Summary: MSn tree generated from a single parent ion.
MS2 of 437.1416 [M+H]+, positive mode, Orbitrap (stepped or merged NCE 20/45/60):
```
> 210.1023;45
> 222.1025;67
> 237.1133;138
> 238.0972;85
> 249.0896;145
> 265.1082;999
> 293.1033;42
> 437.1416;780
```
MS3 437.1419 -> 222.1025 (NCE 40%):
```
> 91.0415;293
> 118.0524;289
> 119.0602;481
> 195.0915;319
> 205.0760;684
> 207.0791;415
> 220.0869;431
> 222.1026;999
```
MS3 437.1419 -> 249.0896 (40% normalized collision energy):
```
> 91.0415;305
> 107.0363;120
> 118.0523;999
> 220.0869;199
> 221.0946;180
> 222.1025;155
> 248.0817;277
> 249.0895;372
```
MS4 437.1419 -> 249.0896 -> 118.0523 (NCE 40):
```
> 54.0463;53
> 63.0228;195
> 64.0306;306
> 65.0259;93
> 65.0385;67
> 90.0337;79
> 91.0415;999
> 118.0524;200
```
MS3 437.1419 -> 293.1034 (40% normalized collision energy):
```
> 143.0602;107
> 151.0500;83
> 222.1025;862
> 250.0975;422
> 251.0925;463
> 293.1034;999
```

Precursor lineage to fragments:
C23H19F2N4O3+ -(C9H7F2NO3)-> C14H12N3+
C23H19F2N4O3+ -(C8H8F2NO2)-> C15H11N3O+
C23H19F2N4O3+ -(C7H6F2O)-> C16H13N4O2+
- Which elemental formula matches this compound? C23H18F2N4O3
- Suggested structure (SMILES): O=C(COc1ccc(F)c(F)c1)N1CCc2c(nc3cc(-c4ccccc4)[nH]n3c2=O)C1
